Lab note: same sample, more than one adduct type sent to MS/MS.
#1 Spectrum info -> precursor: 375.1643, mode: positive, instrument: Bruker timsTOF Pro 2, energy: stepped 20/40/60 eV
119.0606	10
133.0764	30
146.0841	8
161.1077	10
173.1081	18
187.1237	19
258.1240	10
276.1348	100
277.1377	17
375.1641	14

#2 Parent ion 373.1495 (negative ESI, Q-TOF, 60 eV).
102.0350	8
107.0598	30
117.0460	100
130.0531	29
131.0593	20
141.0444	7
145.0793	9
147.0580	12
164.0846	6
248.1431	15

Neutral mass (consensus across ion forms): 374.1570 from 375.1643 as [M+H]+, 374.1568 from 373.1495 as [M-H]-
Formula	C16H21F3N4O3
Fragments	from the [M+H]+ precursor, 276.1348 C14H18N3O3+, 258.1240 C14H16N3O2+, 161.1077 C10H13N2+, 133.0764 C8H9N2+, 119.0606 C7H7N2+
Smiles	O=C(CNc1ccccc1N1CCC(O)CC1)NC(=O)NCC(F)(F)F
